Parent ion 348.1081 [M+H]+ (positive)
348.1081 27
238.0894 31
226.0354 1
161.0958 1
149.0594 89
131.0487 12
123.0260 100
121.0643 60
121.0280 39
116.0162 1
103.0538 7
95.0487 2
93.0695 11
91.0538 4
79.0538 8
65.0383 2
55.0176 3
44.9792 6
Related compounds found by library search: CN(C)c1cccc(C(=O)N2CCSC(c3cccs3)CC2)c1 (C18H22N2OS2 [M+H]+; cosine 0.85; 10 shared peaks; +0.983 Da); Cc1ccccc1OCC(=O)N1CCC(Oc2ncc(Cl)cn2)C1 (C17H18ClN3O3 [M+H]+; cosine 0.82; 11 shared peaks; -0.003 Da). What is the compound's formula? C18H21NO2S2. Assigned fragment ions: 238.0894 C12H16NO2S+, 149.0594 C9H9O2+, 131.0487 C9H7O+, 123.0260 C7H7S+, 121.0643 C8H9O+, 121.0280 C7H5O2+, 93.0695 C7H9+, 79.0538 C6H7+. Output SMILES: CCOc1ccccc1C(=O)N1CCSC(c2cccs2)CC1. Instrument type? Orbitrap ID-X. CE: stepped or merged NCE 15/20/60.
